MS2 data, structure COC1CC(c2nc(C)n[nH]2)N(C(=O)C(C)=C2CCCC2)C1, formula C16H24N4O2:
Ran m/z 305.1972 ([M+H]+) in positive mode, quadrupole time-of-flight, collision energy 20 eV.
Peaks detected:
95.087,15(C7H11+)  123.081,76(C8H11O+)  183.125,100(C8H15N4O+)  305.198,23(C16H25N4O2+)
